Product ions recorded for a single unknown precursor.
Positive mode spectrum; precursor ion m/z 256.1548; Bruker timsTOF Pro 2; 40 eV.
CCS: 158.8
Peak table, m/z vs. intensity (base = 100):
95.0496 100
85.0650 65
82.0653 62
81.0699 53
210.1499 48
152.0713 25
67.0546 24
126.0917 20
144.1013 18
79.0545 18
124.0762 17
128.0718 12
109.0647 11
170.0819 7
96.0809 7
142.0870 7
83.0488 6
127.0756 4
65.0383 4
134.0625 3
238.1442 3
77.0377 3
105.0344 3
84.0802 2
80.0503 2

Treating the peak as [M+H]+ leaves a neutral of 256.1548 - 1.0073 = 255.1475 Da.
Against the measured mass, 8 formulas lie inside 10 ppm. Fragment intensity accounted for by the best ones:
C13H21NO4 +1.8 ppm, 99%
C14H17N5 -3.4 ppm, 75%
C11H18FN5O -7.9 ppm, 95%
For C13H21NO4, m/z 128.0718 corresponds to C6H10NO2+; C11H18FN5O offers no such fragment.
The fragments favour C13H21NO4 (+1.8 ppm; RDBE 4).
So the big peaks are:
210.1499 C12H20NO2+, loss of formic acid (or H2O + CO) (CH2O2)
152.0713 C8H10NO2+, loss of C5H12O2
95.0496 C6H7O+, loss of C7H15NO3
85.0650 C5H9O+, loss of C8H13NO3
82.0653 C5H8N+, loss of C8H14O4
81.0699 C6H9+, loss of C7H13NO4
67.0546 C5H7+, loss of C8H15NO4
Fragment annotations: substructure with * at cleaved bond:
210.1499 *CC1CCN(C(=O)C2(O)CCCC2)CC1
152.0713 *C(=O)CC1CCN(C(*)=O)CC1
95.0496 *C(=O)C1(*)CCCC1
85.0650 *C1(O)CCCC1
The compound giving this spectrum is 2-[1-(1-hydroxycyclopentanecarbonyl)piperidin-4-yl]acetic acid, C13H21NO4, SMILES O=C(O)CC1CCN(C(=O)C2(O)CCCC2)CC1.
